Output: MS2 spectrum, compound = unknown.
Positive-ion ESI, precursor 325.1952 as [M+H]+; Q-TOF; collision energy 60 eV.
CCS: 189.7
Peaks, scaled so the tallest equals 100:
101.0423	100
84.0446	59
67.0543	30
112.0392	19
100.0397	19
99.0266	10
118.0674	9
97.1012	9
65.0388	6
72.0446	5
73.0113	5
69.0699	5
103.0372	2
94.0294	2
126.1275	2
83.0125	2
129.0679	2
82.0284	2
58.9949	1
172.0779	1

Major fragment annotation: 101.0423 C5H9S+, 84.0446 C4H6NO+, 67.0543 C5H7+
Composition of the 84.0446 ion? C4H6NO+
Composition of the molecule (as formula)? C17H28N2O2S
Candidate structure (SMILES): O=C(NC1CCSCC1)C1CC(=O)N(C2CCCCCC2)C1
